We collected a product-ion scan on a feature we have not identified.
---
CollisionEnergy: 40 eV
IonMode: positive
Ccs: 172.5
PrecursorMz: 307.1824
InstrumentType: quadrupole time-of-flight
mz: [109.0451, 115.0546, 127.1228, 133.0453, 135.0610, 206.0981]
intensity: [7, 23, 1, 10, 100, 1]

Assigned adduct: [M+H]+. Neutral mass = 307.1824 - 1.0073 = 306.1751 Da.
17 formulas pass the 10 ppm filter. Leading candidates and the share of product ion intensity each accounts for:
C17H23FN2O2 +2.5 ppm, 100%
C9H22N8O4 -4.2 ppm, 72%
C17H26N2OS -4.8 ppm, 99%
C12H26N4O3S +8.4 ppm, 84%
Of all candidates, C17H23FN2O2 explains the product ions best (+2.5 ppm, RDBE 7).
The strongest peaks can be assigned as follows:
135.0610 C9H8F+, loss of C8H16N2O2
133.0453 C9H6F+, loss of C8H18N2O2
115.0546 C9H7+, loss of C8H17FN2O2
109.0451 C7H6F+, loss of C10H18N2O2; fluorobenzyl
Our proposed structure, CC(O)CN1CCN(C(=O)C2(c3ccc(F)cc3)CC2)CC1, matches the formula C17H23FN2O2.
Alternative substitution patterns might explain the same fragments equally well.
